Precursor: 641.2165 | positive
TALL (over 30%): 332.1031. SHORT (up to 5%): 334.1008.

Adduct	[2M+Na]+
Neutral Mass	309.1132
Formula	C16H20ClNO3
Instrument	Bruker timsTOF Pro 2
Collision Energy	20/40/60 eV combined
Ccs	262.2
